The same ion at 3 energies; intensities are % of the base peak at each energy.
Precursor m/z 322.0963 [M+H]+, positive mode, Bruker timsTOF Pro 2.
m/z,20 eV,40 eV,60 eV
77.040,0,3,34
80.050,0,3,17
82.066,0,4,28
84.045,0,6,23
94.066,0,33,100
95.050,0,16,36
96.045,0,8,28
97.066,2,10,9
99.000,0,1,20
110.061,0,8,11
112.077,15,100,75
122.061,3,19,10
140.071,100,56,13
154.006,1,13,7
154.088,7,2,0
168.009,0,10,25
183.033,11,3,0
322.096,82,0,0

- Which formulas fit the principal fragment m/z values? 183.033 C8H8ClN2O+, 168.009 C10H2NO2+, 122.061 C7H8NO+, 112.077 C6H10NO+, 110.061 C6H8NO+, 99.000 C5H4Cl+, 97.066 C6H9O+, 96.045 C5H6NO+
- Molecular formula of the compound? C15H16ClN3O3
- Which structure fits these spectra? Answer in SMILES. COc1c(Cl)cccc1-c1noc(CCC2CCC(=O)N2)n1
